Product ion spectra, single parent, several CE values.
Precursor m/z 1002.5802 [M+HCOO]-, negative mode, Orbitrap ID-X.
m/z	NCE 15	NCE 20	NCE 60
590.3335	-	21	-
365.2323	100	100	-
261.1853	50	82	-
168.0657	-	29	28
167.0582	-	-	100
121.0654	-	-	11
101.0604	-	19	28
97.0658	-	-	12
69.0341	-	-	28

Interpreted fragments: 121.0654 C8H9O-; 101.0604 C5H9O2-; 97.0658 C6H9O-; 69.0341 C4H5O-. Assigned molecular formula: C53H83NO14. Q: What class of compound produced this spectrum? Phenylpropanoids and polyketides > Macrolide lactams. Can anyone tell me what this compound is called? 001, RAD. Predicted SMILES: COC1CC2CCC(C)C(O)(O2)C(=O)C(=O)N2CCCCC2C(=O)OC(C(C)CC2CCC(OCCO)C(OC)C2)CC(=O)C(C)C=C(C)C(O)C(OC)C(=O)C(C)CC(C)C=CC=CC=C1C.
